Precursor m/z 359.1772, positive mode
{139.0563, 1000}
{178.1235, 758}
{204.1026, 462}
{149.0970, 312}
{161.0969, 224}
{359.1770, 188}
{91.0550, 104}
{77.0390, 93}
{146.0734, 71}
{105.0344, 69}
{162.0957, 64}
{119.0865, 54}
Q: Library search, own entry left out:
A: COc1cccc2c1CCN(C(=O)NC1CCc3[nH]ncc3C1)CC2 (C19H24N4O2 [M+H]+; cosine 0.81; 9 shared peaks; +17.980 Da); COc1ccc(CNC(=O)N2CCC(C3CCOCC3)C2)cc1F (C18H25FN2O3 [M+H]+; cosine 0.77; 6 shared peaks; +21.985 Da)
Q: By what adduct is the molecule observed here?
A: [M+H]+
Q: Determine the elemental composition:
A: C20H23FN2O3
Q: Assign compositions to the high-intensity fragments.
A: 139.0563 C8H8FO+; 77.0390 C6H5+
Q: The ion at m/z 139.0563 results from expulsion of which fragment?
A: C12H16N2O2
Q: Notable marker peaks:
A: 77.0390 = phenyl
Q: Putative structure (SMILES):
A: O=C(NCc1ccc(OC)c(F)c1)N1CCc2ccc(OC)cc2CC1
Q: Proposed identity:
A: N-[(3-fluoro-4-methoxyphenyl)methyl]-7-methoxy-2,3,4,5-tetrahydro-1H-3-benzazepine-3-carboxamide
Q: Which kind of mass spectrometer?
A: Bruker timsTOF Pro 2
Q: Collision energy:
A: stepped 20/40/60 eV
Q: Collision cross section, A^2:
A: 180.0
